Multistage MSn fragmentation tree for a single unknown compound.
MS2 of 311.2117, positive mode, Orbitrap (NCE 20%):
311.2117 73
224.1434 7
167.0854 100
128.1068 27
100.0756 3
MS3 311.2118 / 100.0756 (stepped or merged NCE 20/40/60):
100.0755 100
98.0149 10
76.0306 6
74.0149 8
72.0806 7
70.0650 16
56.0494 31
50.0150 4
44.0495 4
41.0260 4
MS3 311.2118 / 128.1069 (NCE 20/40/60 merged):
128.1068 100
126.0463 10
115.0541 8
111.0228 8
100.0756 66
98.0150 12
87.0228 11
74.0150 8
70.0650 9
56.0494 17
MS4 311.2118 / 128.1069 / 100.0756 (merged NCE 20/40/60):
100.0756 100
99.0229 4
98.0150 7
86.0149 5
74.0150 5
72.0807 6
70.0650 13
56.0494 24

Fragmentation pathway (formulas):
C20H27N2O+, minus C15H17N gives C5H10NO+
C20H27N2O+, minus C13H13N gives C7H14NO+, minus C2H4 gives C5H10NO+
- Which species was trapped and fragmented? [M+H]+
- MolecularFormula: C20H26N2O
- What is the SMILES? c1ccc(-c2ccc(CNCCCN3CCOCC3)cc2)cc1
- Name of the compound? N-(biphenyl-4-ylmethyl)-3-(morpholin-4-yl)propan-1-amine
